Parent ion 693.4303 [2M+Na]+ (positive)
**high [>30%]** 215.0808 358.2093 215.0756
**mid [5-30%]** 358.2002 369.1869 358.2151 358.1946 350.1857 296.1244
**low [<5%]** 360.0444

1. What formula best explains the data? C18H29N3O3
2. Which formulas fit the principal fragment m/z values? 215.0808 C12H11N2O2+
3. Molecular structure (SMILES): C(=O)(c1c(C)nc(C(C)(C)C)[nH]c1=O)N1CCCC(COCC)C1
4. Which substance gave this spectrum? 2-tert-butyl-5-[3-(ethoxymethyl)piperidine-1-carbonyl]-6-methyl-3,4-dihydropyrimidin-4-one
5. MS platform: Bruker timsTOF Pro 2
6. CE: 60 eV
7. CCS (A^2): 266.9
